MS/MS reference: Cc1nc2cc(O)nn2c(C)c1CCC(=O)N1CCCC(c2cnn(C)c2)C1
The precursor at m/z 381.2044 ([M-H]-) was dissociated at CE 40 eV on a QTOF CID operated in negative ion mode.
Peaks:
|| m/z || Intensity ||
|| 118.065 || 22 ||
|| 146.071 || 72 ||
|| 147.092 || 22 ||
|| 150.103 || 21 ||
|| 161.071 || 40 ||
|| 162.067 || 844 ||
|| 164.119 || 467 ||
|| 174.067 || 999 ||
|| 175.075 || 934 ||
|| 188.081 || 29 ||
|| 206.130 || 275 ||
|| 216.078 || 402 ||
|| 381.205 || 838 ||
